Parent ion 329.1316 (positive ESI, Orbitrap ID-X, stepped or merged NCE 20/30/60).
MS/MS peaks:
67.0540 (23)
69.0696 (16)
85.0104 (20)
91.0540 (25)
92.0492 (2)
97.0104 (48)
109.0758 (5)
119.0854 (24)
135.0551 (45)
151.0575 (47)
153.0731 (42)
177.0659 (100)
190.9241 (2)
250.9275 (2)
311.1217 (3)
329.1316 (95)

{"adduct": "[M+H]+", "neutral_mass": "328.1245", "precursor_ion": "C18H21N2O2S+", "fragments": "177.0659 C9H9N2O2+, 153.0731 C9H13S+, 151.0575 C9H11S+, 135.0551 C7H7N2O+, 97.0104 C5H5S+, 85.0104 C4H5S+, 69.0696 C5H9+, 67.0540 C5H7+", "formula": "C18H20N2O2S", "rdbe": "10", "groups": "amide, benzene ring, thiophene", "smiles": "CC(=O)Nc1cccc(NC(=O)C2(c3cccs3)CCCC2)c1"}
